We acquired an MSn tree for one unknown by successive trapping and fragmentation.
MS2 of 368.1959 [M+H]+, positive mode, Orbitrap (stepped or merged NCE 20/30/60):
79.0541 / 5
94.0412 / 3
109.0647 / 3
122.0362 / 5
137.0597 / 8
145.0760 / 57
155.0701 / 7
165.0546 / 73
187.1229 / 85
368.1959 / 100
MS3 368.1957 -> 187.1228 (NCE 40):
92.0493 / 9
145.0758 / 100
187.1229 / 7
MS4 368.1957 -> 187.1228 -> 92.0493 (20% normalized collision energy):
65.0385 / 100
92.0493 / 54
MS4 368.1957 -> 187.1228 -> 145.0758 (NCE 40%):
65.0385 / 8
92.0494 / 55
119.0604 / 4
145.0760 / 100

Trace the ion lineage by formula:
C21H26N3O3+ -(C9H11NO3)-> C12H15N2+ -(C3H6)-> C9H9N2+
1. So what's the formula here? C21H25N3O3
2. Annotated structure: CCCn1c(C(C)NC(=O)c2ccc(OC)c(OC)c2)nc2ccccc21
